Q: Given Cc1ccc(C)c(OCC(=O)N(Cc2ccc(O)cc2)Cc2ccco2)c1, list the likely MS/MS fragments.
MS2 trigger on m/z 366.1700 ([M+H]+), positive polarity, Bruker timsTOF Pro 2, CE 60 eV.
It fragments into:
| m/z | rel. int. | ion |
|---|---|---|
| 107.050 | 100 | C7H7O+ |
| 81.035 | 40 | C5H5O+ |
| 77.040 | 15 | C6H5+ |
| 105.071 | 8 | C8H9+ |
| 79.056 | 4 | C6H7+ |
| 135.081 | 3 | C9H11O+ |
Collision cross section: 192.3
